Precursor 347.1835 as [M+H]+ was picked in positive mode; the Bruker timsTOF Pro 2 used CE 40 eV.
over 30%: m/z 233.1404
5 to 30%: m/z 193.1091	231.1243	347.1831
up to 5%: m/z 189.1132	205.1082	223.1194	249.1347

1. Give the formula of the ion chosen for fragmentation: C16H23N6O3+
2. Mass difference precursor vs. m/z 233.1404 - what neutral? C4H6N2O2
3. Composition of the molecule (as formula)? C16H22N6O3
4. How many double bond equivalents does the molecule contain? 9
5. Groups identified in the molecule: alcohol, aniline nitrogen, morpholine, pyrrolidine, pyrazole, pyrimidine
6. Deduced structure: Cn1cc(OC2CN(c3cc(N4CCOCC4)ncn3)CC2O)cn1
